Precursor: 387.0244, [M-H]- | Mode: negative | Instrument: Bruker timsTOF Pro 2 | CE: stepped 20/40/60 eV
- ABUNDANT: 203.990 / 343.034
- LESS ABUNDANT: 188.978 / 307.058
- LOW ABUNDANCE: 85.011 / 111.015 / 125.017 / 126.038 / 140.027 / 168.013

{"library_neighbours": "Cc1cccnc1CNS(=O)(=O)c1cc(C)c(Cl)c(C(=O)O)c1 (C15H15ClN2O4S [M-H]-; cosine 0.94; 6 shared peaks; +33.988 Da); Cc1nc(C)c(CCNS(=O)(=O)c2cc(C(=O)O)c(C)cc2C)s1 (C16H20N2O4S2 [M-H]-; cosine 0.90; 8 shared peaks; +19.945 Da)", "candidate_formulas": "C15H17ClN2O4S2 (-0.4 ppm), C14H12ClF2N4O3P (+3.4 ppm), C13H8ClF3N6O3 (+4.7 ppm); 237 CHNOPSFCl formulas within 10 ppm", "formula": "C15H17ClN2O4S2", "smiles": "Cc1nc(C)c(CCNS(=O)(=O)c2cc(C)c(Cl)c(C(=O)O)c2)s1"}
